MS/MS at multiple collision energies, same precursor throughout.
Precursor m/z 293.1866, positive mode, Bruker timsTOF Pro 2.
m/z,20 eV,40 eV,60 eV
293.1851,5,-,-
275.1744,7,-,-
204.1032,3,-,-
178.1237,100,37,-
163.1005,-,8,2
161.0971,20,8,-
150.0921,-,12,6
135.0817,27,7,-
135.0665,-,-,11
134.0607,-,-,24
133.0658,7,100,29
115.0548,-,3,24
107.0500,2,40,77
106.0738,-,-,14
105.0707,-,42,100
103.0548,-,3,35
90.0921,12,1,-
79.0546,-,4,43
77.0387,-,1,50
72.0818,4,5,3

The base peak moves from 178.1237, C11H16NO+, at the lowest energy to 105.0707, C8H9+, at the highest.
ADDUCT	[M+H]+
FRAGMENTS	178.1237 C11H16NO+; 161.0971 C11H13O+; 150.0921 C9H12NO+; 135.0817 C9H11O+; 134.0607 C8H8NO+; 133.0658 C9H9O+; 115.0548 C9H7+; 107.0500 C7H7O+
FORMULA	C16H24N2O3
SMILES	CCOc1ccc(C2CC2NC(=O)NCC(O)CC)cc1
